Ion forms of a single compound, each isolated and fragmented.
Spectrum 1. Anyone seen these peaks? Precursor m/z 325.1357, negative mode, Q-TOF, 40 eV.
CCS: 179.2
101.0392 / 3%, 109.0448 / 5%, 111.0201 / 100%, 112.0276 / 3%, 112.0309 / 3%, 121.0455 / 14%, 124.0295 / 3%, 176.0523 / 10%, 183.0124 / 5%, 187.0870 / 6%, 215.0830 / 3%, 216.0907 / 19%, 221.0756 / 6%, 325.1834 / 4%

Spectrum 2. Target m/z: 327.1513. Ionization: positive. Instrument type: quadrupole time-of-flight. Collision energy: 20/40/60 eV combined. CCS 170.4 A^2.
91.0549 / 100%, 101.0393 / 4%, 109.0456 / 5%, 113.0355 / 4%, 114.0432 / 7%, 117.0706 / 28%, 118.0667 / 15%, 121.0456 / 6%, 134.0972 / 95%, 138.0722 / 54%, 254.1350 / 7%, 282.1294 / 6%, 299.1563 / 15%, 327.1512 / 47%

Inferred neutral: 326.1430 from 325.1357 as [M-H]-; 326.1440 from 327.1513 as [M+H]+
{"formula": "C19H19FN2O2", "fragments": "from the [M+H]+ precursor, 299.1563 C18H20FN2O+; 282.1294 C18H17FNO+; 254.1350 C17H17FN+; 138.0722 C8H9FN+; 114.0432 C4H6N2O2+", "smiles": "O=C1NC(Cc2cccc(F)c2)C(=O)NC1CCc1ccccc1", "name": "(6R)-3-[(3-fluorophenyl)methyl]-6-(2-phenylethyl)piperazine-2,5-dione"}
